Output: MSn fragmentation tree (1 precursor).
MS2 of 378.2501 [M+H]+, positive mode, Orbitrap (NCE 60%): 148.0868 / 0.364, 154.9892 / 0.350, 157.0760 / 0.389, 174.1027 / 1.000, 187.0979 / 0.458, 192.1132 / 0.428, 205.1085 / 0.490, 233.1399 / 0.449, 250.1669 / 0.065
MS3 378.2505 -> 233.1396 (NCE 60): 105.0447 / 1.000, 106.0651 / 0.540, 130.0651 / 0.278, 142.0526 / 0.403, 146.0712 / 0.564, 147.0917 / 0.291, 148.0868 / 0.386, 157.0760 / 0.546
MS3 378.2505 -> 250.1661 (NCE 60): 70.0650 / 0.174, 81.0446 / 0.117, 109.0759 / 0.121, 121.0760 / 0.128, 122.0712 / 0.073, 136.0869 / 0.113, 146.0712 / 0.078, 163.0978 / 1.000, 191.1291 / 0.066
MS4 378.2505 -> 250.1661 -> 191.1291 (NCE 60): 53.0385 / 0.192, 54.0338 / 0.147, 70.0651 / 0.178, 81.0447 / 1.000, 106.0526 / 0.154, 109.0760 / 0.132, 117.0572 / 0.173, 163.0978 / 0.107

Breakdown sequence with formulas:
C19H32N5O3+ -(C7H15NO2)-> C12H17N4O+
C19H32N5O3+ -(C7H12O2)-> C12H20N5O+ -(C2H5NO)-> C10H15N4+
Formula: C19H31N5O3
Give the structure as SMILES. CNC(=O)c1nc(C)c(C)c(N2CCC(NCC3(OC)CCOCC3)C2)n1
